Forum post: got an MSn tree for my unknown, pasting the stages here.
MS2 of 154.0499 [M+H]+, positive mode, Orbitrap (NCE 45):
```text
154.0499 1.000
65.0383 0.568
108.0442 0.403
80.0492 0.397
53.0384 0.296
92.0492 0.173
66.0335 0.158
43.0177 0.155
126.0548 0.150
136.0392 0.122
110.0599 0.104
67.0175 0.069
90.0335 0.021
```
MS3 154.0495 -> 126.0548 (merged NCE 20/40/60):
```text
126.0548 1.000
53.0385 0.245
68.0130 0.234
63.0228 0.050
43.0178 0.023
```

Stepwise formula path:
C7H8NO3+ -(CO)-> C6H8NO2+
Q: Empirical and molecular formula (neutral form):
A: C7H7NO3
Q: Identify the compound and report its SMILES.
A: Cc1cc(=O)[nH]cc1C(=O)O
